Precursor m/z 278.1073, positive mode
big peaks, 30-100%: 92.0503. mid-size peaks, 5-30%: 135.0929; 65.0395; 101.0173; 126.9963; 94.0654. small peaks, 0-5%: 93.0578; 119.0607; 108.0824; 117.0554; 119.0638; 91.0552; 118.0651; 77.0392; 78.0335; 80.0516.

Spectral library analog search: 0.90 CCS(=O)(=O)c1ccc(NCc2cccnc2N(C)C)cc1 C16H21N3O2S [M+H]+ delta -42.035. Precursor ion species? [M+H]+. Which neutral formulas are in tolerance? C7H18F2N3O4P (-1.0 ppm), C12H15N5OS (+1.1 ppm), C7H15F4N5S (+5.8 ppm); 25 CHNOPSFCl formulas within 10 ppm. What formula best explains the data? C12H15N5OS. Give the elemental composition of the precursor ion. C12H16N5OS+. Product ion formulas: 135.0929 C8H11N2+, 126.9963 C4H3N2OS+, 101.0173 C3H5N2S+, 94.0654 C6H8N+, 92.0503 C6H6N+. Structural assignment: CN(C)c1ncccc1CNC(=O)Nc1nccs1. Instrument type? Bruker timsTOF Pro 2. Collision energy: 60 eV. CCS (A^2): 161.1.
